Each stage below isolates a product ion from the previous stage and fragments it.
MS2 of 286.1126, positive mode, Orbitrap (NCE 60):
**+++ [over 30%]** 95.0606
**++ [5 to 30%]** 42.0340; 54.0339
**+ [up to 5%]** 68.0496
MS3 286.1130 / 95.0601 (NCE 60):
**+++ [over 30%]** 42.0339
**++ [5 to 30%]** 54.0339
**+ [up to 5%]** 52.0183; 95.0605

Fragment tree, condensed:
C14H16N5S+, minus C9H9N3S gives C5H7N2+
Determine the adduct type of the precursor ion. [M+H-H2O]+. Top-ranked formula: C14H17N5OS. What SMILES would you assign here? c1nn(C)cc1Cn1cc(CC(C)(O)c2cccs2)nn1.
